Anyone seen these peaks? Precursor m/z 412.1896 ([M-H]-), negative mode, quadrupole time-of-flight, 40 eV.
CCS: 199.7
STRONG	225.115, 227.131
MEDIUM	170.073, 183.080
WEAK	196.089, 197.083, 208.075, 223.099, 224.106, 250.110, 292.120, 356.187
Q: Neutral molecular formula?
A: C23H23N7O
Q: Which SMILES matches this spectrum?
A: O=C(c1cn(Cc2ccccc2)nn1)N1CCCC(c2n[nH]c(-c3ccccc3)n2)C1
